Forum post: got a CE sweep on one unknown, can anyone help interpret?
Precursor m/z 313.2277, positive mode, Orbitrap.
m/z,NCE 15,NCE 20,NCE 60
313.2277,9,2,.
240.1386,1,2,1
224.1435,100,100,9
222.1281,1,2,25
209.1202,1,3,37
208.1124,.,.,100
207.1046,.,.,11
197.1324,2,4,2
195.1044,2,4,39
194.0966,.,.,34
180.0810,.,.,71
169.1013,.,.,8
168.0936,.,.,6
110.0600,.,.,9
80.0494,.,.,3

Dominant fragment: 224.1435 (C16H18N+) at low energy, 208.1124 (C15H14N+) at high energy.
What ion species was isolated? [M+H]+. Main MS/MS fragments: 224.1435 C16H18N+, 222.1281 C16H16N+, 209.1202 C15H15N+, 208.1124 C15H14N+, 207.1046 C15H13N+, 195.1044 C14H13N+, 194.0966 C14H12N+, 180.0810 C13H10N+. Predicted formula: C20H28N2O. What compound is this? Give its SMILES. CCc1cccc(CC)c1C(OCCN(C)C)c1ccncc1.
